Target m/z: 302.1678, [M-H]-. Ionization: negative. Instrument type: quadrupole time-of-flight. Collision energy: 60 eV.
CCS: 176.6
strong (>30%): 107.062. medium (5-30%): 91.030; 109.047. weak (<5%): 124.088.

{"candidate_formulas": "C9H24ClF2N7 (+0.3 ppm), C17H22FN3O (+1.3 ppm), C14H23F2N3O2 (-2.5 ppm), C7H20F3N9O (+2.6 ppm), C9H21N9O3 (-5.5 ppm); 16 CHNOPSFCl formulas within 10 ppm", "formula": "C17H22FN3O", "smiles": "CC(CC(=O)NC(C)(C)c1ncc[nH]1)Cc1cccc(F)c1"}
